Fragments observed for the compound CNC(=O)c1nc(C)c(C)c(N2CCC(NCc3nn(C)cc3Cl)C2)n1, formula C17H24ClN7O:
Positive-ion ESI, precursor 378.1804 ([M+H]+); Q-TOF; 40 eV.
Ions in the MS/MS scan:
129.022 100
233.141 47
174.104 28
205.110 28
221.130 16
215.130 15
378.182 10
175.102 8
187.099 7
193.109 7
176.119 7
157.077 6
163.099 5
181.110 5
291.113 4
134.074 4
248.151 4
148.088 4
CCS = 191.3
